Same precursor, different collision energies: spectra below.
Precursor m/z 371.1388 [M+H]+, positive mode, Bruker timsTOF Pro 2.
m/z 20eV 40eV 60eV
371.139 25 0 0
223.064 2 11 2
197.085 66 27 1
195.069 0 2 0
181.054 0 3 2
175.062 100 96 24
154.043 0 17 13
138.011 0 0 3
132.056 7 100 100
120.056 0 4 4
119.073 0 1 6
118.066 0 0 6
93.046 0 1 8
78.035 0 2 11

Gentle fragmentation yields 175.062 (C8H7N4O+) as the main ion, while stronger fragmentation makes 132.056 (C7H6N3+) the main ion.
Q: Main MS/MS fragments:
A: 223.064 C11H12ClN2O+, 197.085 C10H14ClN2+, 175.062 C8H7N4O+, 154.043 C8H9ClN+, 132.056 C7H6N3+, 78.035 C5H4N+
Q: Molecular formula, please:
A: C18H19ClN6O
Q: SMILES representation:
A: c1ccc(Cl)c(N2CCN(C(=O)NCc3nnc4ccccn34)CC2)c1
